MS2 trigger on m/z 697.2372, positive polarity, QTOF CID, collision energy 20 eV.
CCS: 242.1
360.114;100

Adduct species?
[2M+Na]+
Monoisotopic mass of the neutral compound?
337.1238
MolecularFormula:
C16H17F2N3O3
What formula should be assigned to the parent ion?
C32H34F4N6NaO6+
Total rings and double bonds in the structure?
9
